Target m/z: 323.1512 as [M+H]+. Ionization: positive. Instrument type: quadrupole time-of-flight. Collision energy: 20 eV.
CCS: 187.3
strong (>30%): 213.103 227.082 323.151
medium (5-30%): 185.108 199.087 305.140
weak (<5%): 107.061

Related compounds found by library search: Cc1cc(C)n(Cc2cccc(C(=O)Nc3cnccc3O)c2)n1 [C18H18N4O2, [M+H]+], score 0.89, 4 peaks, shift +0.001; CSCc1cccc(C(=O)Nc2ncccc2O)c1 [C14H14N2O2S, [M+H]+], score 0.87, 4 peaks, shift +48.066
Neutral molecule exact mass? 322.1430
Which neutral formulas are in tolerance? C12H24Cl2N6 (-0.1 ppm), C15H19FN4O3 (-0.6 ppm), C12H23ClF4N2O (+1.3 ppm), C18H18N4O2 (+2.9 ppm), C14H26O6S (-3.4 ppm); 38 CHNOPSFCl formulas within 10 ppm
State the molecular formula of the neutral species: C18H18N4O2
SMILES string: n1(Cc2ccc(C(=O)Nc3cnccc3O)cc2)nc(C)cc1C
